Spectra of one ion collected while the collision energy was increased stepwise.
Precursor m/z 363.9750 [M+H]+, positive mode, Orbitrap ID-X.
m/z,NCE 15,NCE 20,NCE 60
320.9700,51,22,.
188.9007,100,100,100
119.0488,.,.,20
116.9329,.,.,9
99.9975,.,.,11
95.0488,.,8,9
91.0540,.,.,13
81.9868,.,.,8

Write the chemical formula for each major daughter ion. 188.9007 C5H2BrOS+, 91.0540 C7H7+. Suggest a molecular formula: C14H10BrN3O2S. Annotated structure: c1cc(C)ccc1-c1nnc(NC(=O)c2ccc(Br)s2)o1. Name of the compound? KKL-10.
